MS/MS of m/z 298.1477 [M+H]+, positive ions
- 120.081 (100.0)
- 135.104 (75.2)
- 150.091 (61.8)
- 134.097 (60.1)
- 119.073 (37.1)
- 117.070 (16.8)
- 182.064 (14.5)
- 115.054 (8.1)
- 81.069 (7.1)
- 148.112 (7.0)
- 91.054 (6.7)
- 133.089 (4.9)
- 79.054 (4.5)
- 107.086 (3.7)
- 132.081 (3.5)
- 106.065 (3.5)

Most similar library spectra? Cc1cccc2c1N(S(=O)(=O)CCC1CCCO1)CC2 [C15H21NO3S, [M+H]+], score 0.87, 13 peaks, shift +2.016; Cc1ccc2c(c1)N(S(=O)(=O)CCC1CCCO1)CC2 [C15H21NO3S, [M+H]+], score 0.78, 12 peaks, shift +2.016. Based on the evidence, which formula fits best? C15H23NO3S. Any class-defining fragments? 91.054 = benzyl/tropylium. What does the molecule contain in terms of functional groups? aniline nitrogen, sulfonamide, benzene ring. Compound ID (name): N-(2-ethyl-6-methylphenyl)-1-(oxan-2-yl)methanesulfonamide. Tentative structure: CCc1cccc(C)c1NS(=O)(=O)CC1CCCCO1. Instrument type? Bruker timsTOF Pro 2. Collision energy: 40 eV. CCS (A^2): 171.7.
